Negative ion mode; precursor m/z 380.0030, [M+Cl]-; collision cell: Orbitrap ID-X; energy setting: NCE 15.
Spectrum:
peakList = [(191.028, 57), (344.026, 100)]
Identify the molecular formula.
C16H12ClN3O2S
Fragment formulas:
344.026 C16H11ClN3O2S-
What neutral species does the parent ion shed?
ClH (hydrogen chloride) to 344.026
Which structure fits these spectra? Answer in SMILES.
O=C(NNC(=O)c1csc2ccccc12)Nc1cccc(Cl)c1
What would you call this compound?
2-(1-benzothien-3-ylcarbonyl)-N-(3-chlorophenyl)hydrazinecarboxamide
